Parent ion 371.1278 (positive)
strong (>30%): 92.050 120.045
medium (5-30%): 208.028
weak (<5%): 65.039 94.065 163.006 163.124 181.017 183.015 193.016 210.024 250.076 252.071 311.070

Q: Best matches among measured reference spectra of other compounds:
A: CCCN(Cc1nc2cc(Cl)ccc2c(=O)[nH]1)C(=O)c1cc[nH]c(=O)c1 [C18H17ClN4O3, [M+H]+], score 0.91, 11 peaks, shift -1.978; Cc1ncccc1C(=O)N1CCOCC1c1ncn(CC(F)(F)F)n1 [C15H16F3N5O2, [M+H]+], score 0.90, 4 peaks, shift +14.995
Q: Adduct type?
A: [M+H]+
Q: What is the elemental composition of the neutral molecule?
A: C19H19ClN4O2
Q: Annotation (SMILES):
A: CCCN(Cc1nc2cc(Cl)ccc2c(=O)[nH]1)C(=O)c1ccnc(C)c1
Q: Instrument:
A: Bruker timsTOF Pro 2
Q: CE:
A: 40 eV
Q: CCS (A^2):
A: 191.8
